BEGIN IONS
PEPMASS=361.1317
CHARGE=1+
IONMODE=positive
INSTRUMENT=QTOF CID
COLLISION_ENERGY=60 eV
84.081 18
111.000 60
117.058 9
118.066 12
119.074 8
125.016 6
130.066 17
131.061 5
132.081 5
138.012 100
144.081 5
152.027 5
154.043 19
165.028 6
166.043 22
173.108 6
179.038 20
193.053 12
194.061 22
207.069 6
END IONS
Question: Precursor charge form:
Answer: [M+H]+
Question: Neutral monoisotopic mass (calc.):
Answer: 360.1241
Question: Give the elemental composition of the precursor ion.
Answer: C19H22ClN2O3+
Question: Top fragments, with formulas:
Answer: 179.038 C9H8ClN2+, 166.043 C9H9ClN+, 154.043 C8H9ClN+, 138.012 C7H5ClN+, 111.000 C6H4Cl+
Question: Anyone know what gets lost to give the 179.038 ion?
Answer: C10H14O3
Question: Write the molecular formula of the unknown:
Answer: C19H21ClN2O3
Question: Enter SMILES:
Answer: O=C(O)c1ccccc1OCCN1CCN(c2ccc(Cl)cc2)CC1
